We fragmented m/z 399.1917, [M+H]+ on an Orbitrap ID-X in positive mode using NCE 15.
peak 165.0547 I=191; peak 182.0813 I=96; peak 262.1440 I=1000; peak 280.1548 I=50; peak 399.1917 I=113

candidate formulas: C22H26N2O5 (+0.6 ppm), C17H27ClN6O3 (+2.8 ppm), C15H29ClF2N6S (+3.3 ppm); 43 CHNOPSFCl formulas within 5 ppm
formula: C22H26N2O5
fragments: 280.1548 C15H22NO4+; 262.1440 C15H20NO3+; 182.0813 C9H12NO3+; 165.0547 C9H9O3+
smiles: COc1cccc(C(=O)NC2CCCC(OC(=O)Nc3ccccc3)C2)c1OC
